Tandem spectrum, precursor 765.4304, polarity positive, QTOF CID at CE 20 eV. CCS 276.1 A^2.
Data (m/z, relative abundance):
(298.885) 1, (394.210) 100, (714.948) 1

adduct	[2M+Na]+
formula	C21H29N3O3
